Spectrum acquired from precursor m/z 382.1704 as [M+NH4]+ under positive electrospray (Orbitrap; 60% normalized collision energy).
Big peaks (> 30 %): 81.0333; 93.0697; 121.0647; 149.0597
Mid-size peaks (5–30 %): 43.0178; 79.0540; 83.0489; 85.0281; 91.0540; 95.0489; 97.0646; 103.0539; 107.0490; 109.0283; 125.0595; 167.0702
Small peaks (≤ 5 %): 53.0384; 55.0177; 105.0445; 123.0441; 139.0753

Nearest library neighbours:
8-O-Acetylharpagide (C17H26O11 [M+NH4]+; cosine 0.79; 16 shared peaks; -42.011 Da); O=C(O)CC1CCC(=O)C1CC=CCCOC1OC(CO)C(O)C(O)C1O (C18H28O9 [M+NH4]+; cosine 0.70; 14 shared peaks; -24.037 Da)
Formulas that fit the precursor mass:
C14H25ClF4N2S (+0.7 ppm), C15H24O10 (-1.0 ppm), C19H25ClN2OS (-2.8 ppm), C16H28O5S2 (-3.4 ppm); 48 CHNOPSFCl formulas within 5 ppm
Give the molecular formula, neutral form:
C15H24O10
Compound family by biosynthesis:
Terpenoids / Monoterpenoids / Iridoids monoterpenoids
Proposed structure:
CC1(O)CC(O)C2(O)C=COC(OC3OC(CO)C(O)C(O)C3O)C12
What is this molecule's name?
Harpagide
Which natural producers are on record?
Scrophularia ningpoensis, Harpagophytum procumbens, Ajuga reptans, Ajuga decumbens and others
